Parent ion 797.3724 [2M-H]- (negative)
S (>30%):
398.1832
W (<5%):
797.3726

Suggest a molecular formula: C20H25N5O4
What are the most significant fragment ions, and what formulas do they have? 398.1832 C20H24N5O4-
Which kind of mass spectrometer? Bruker timsTOF Pro 2
Collision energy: 20 eV
CCS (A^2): 278.3
